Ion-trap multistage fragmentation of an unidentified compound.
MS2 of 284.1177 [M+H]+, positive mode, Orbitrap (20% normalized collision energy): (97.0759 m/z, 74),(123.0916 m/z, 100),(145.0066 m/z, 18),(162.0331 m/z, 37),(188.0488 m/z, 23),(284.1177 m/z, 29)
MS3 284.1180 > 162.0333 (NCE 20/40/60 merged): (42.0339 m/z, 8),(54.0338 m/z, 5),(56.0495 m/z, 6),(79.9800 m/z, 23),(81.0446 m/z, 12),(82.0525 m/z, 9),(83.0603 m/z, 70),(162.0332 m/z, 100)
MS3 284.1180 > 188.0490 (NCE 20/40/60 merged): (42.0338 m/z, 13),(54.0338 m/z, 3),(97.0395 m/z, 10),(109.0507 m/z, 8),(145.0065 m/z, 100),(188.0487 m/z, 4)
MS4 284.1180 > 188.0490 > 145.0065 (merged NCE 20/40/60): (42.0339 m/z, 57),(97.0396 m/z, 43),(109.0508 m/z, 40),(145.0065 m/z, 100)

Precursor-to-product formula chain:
C11H18N5O2S+ -(C7H10N2)-> C4H8N3O2S+
C11H18N5O2S+ -(C5H8N2)-> C6H10N3O2S+ -(C2H5N)-> C4H5N2O2S+
Q: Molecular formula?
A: C11H17N5O2S
Q: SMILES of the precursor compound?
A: Cc1c(C(C)NS(=O)(=O)c2cnn(C)c2)cnn1C
